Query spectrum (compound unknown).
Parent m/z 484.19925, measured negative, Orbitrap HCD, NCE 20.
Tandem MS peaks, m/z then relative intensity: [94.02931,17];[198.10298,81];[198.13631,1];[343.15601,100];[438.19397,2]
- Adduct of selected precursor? [M+HCOO]-
- Which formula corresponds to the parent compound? C26H25N5O2
- Structure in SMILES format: O=C(Nc1cc(C2CC2)nn1-c1ccccc1)NC(Cn1ccccc1=O)c1ccccc1
